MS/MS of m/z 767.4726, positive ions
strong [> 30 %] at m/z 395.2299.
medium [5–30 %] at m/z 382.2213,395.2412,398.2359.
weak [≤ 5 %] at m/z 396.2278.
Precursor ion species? [2M+Na]+
Monoisotopic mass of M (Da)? 372.2413
Identify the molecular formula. C22H32N2O3
Assigned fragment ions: 395.2299 C22H32N2NaO3+
MS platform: Bruker timsTOF Pro 2
Which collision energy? 60 eV
CCS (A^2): 272.9
